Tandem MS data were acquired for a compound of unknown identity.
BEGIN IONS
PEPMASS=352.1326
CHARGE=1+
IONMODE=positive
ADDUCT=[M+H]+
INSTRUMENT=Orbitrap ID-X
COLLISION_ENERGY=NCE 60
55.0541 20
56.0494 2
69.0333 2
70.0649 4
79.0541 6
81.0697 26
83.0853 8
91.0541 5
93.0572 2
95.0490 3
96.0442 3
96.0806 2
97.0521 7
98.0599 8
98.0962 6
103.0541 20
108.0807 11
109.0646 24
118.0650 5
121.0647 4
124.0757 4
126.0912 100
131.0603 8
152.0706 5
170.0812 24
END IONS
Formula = C16H21N3O4S
Class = Benzene and substituted derivatives / Benzenesulfonamides
Smiles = CCC1=C(C)CN(C(=O)NCCc2ccc(S(N)(=O)=O)cc2)C1=O
